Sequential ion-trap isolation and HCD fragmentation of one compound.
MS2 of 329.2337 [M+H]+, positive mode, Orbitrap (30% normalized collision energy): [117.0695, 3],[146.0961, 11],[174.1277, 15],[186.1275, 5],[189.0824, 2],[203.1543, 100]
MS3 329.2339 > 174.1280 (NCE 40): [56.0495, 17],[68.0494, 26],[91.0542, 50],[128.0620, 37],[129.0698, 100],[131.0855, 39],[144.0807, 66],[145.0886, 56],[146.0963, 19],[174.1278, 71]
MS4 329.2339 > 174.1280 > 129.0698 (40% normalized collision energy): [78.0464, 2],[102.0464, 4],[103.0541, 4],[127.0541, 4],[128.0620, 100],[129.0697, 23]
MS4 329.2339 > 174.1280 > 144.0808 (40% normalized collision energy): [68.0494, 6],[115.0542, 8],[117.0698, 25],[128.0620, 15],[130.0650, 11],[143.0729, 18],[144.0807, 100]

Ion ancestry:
C19H29N4O+ -(C7H13N3O)-> C12H16N+ -(C2H7N)-> C10H9+
C19H29N4O+ -(C7H13N3O)-> C12H16N+ -(C2H6)-> C10H10N+
Question: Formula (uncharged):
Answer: C19H28N4O
Question: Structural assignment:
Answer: CC(c1nc(C(C)(C)C)no1)N1CC(CN)C(c2ccccc2)C1
